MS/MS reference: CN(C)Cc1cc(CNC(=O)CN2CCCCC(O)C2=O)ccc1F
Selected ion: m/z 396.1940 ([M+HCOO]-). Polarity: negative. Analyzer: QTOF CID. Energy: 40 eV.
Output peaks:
[
- 152.087 0.14
- 238.136 0.24
- 264.150 0.05
- 294.199 0.12
- 304.184 0.60
- 320.178 0.63
- 322.195 1.00
- 350.188 0.08
]
CCS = 193.2
